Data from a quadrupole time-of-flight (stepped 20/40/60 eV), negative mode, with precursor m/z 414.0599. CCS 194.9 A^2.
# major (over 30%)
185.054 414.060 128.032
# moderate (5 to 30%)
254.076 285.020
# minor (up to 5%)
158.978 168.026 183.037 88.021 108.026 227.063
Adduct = [M-H]-
Formula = C18H17Cl2F2N3O2
Name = 2-{[(3,4-dichlorophenyl)methyl](methyl)amino}-N-{[(3,4-difluorophenyl)carbamoyl]methyl}acetamide
Smiles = CN(CC(=O)NCC(=O)Nc1ccc(F)c(F)c1)Cc1ccc(Cl)c(Cl)c1
